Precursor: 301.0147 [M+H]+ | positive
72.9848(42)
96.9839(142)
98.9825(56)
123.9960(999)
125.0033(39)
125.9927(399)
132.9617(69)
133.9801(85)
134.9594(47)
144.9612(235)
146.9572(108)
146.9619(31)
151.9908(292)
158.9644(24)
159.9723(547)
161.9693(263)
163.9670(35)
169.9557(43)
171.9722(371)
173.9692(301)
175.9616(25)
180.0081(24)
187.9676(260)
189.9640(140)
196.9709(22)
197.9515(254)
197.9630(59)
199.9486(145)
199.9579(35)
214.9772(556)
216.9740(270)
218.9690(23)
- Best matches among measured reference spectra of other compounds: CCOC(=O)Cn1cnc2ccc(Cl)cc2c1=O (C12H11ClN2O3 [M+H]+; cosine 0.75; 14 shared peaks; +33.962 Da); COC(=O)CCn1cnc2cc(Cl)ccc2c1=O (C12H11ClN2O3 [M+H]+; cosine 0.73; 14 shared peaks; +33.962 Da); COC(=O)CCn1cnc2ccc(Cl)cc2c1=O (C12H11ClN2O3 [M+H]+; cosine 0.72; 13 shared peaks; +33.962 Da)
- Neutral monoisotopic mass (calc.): 300.0068
- Formulas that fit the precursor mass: C12H10Cl2N2O3 (+1.9 ppm), C13H10F2O2S2 (-5.3 ppm), C13H4F4O4 (+9.5 ppm), C12H9FO6S (-9.9 ppm); 77 CHNOPSFCl formulas within 10 ppm
- Chemical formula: C12H10Cl2N2O3
- What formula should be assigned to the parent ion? C12H11Cl2N2O3+
- Functional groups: ester; methoxy; benzene ring; pyrimidine; aryl chloride
- Output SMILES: COC(=O)CCn1cnc2c(Cl)cc(Cl)cc2c1=O
- Instrument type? Bruker timsTOF Pro 2
- Energy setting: 60 eV
- Collision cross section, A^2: 160.7
